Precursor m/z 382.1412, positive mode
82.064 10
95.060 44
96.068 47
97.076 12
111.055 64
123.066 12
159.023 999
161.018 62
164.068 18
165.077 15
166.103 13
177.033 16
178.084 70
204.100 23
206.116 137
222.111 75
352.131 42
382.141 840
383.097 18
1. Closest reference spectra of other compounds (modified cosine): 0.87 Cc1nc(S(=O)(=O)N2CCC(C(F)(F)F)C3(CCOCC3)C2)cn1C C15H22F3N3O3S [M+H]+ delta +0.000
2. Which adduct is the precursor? [M+H]+
3. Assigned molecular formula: C15H22F3N3O3S
4. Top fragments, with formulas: 352.131 C14H21F3N3O2S+, 222.111 C10H15F3NO+, 206.116 C10H15F3N+, 178.084 C8H11F3N+, 96.068 C5H8N2+, 95.060 C5H7N2+
5. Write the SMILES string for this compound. Cc1nn(C)cc1S(=O)(=O)N1CCC(C(F)(F)F)C2(CCOCC2)C1
6. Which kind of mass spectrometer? Bruker timsTOF Pro 2
7. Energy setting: 20/40/60 eV combined
8. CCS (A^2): 185.4
